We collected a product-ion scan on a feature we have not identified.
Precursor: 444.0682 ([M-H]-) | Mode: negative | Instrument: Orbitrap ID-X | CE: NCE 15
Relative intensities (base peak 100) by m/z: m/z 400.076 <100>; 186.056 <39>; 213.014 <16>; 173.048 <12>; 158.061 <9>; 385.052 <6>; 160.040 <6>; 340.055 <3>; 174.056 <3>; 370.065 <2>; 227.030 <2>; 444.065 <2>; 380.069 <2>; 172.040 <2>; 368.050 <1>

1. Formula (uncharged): C20H13F6NO4
2. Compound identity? PROTAC ERRalpha ligand 2
3. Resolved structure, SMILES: COc1cc(C=C(C#N)C(=O)O)ccc1OCc1ccc(C(F)(F)F)cc1C(F)(F)F
